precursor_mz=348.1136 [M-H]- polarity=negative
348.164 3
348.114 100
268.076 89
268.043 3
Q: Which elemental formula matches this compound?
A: C15H19N5O3S
Q: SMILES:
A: CC(C)(O)CNS(=O)(=O)c1ccc(C#N)cc1NCc1ccn[nH]1
Q: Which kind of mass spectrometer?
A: Orbitrap ID-X
Q: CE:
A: NCE 20
